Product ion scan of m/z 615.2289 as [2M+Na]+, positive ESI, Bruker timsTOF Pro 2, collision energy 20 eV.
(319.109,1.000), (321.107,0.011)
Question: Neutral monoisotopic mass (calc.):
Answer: 296.1195
Question: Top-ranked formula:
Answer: C14H20N2O3S
Question: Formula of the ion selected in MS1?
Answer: C28H40N4NaO6S2+
